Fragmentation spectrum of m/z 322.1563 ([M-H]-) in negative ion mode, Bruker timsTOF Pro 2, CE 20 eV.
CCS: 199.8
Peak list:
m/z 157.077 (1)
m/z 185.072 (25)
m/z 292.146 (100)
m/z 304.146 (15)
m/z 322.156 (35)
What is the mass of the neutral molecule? 323.1634. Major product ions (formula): 304.146 C19H18N3O-; 292.146 C18H18N3O-; 185.072 C11H9N2O-. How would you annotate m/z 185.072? C11H9N2O-. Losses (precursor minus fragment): H2O (water) to 304.146; CH2O (formaldehyde) to 292.146. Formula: C19H21N3O2. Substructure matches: amide, alcohol, benzene ring, imidazole. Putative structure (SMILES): Cc1cccc2[nH]c(CCC(=O)NC(CO)c3ccccc3)nc12.
